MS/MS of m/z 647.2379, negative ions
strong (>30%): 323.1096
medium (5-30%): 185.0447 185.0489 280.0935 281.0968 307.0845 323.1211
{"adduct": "[2M-H]-", "formula": "C17H16N4O3", "fragments": "307.0845 C16H11N4O3-", "smiles": "COc1cc(OC)cc(C(=O)Nc2cccc(-c3nnc[nH]3)c2)c1", "instrument": "Bruker timsTOF Pro 2", "collision_energy": "60 eV", "ccs": "251.7"}
